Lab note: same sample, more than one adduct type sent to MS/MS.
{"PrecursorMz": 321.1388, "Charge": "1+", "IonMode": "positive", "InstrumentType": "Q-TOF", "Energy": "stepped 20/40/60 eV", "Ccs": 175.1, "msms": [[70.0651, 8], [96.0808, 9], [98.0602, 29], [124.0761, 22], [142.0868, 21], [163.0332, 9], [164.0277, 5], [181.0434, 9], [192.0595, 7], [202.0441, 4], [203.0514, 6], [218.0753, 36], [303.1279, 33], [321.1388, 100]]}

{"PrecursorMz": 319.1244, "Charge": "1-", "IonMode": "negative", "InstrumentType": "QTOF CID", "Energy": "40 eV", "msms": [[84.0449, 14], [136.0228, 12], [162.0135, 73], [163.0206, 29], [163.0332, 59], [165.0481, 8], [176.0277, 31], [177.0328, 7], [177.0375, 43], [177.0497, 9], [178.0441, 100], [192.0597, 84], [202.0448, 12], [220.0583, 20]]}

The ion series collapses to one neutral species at 320.1315 from 321.1388 as [M+H]+, 320.1317 from 319.1244 as [M-H]-.
{"formula": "C15H20N4O2S", "fragments": "from the [M-H]- precursor, 192.0597 C9H10N3S-, 178.0441 C8H8N3S-, 176.0277 C8H6N3S-, 163.0332 C8H7N2S-, 162.0135 C7H4N3S-", "smiles": "CCc1cc2c(NCC(O)CN3CCCC3=O)ncnc2s1", "name": "1-[3-({6-ethylthieno[2,3-d]pyrimidin-4-yl}amino)-2-hydroxypropyl]pyrrolidin-2-one"}
